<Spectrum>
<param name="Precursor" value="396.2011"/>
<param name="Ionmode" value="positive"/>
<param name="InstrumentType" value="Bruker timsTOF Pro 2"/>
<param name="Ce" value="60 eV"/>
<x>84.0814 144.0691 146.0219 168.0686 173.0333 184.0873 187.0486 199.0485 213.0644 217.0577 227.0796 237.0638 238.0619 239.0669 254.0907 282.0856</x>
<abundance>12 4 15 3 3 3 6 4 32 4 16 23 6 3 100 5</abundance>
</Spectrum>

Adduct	[M+H]+
Formula	C19H24F3N5O
Smiles	Cc1nn(-c2ccc(C(F)(F)F)cn2)c(C)c1CC(=O)N(C)C1CCNCC1
Name	2-{3,5-dimethyl-1-[5-(trifluoromethyl)pyridin-2-yl]-1H-pyrazol-4-yl}-N-methyl-N-(piperidin-4-yl)acetamide
